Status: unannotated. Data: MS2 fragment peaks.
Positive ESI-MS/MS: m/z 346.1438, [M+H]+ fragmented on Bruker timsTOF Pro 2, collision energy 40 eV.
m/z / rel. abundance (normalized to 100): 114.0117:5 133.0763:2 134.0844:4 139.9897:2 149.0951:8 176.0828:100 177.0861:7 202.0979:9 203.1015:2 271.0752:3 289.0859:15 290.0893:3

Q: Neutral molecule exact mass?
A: 345.1356
Q: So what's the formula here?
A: C17H20ClN5O
Q: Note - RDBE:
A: 10
Q: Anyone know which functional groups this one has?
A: amide; tertiary amine; aniline nitrogen; pyridine; piperazine; aryl chloride
Q: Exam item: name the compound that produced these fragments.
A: 3-chloro-N-{[2-(4-methylpiperazin-1-yl)pyridin-4-yl]methyl}pyridine-2-carboxamide
Q: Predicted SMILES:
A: C1CN(C)CCN1c1cc(CNC(=O)c2ncccc2Cl)ccn1
